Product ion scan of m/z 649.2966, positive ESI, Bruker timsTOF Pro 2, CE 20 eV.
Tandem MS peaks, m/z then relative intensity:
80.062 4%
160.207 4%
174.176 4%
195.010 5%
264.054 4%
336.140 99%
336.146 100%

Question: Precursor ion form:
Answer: [2M+Na]+
Question: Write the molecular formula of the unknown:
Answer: C16H19N5O2
Question: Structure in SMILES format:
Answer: Cc1ccc(-n2cnnc2)c(C(=O)N2CC(=O)N(C)C(C)C2)c1
